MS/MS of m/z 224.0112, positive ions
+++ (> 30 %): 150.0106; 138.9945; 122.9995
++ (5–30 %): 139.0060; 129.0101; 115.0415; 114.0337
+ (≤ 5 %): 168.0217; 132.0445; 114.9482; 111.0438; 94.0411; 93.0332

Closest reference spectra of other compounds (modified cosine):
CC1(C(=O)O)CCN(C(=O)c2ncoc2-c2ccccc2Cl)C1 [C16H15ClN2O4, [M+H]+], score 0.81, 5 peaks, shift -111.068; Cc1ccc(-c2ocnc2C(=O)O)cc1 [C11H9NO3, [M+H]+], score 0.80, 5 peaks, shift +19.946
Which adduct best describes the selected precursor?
[M+H]+
Mass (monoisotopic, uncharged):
223.0036
Possible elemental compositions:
C5H3F2N3O5 (-0.7 ppm), C10H6ClNO3 (+1.4 ppm), C9H6NO4P (+2.1 ppm); 11 CHNOPSFCl formulas within 5 ppm
Which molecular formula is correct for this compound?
C10H6ClNO3
Functional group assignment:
carboxylic acid; benzene ring; aryl chloride
In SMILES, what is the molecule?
O=C(O)c1ncoc1-c1ccccc1Cl
MS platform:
Orbitrap ID-X
Which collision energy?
NCE 60
